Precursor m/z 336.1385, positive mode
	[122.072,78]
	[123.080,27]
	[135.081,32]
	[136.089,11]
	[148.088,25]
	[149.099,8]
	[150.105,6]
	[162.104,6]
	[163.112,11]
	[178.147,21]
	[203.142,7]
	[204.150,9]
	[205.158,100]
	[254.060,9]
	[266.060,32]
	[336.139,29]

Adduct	[M+H]+
Formula	C16H21N3O3S
Fragments	266.060 C11H12N3O3S+, 148.088 C8H10N3+, 122.072 C6H8N3+
Groups	sulfonamide, pyridine, piperidine, furan
Smiles	Cc1cc(NS(=O)(=O)c2ccoc2)cnc1N1CCCCC1C
Instrument	Bruker timsTOF Pro 2
Collision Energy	40 eV
Ccs	180.3
